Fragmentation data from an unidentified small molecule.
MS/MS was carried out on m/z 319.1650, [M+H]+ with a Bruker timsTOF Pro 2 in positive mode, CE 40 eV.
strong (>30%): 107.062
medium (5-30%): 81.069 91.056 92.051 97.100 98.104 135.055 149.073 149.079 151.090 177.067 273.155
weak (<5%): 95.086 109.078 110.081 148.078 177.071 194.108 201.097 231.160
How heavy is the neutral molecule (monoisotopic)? 318.1580
Assign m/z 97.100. C7H13+
What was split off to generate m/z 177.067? C8H14O2
Based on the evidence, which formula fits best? C17H22N2O4
Enter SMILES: CC(=O)Nc1ccc(NC(=O)CC2(C(=O)O)CCCCC2)cc1
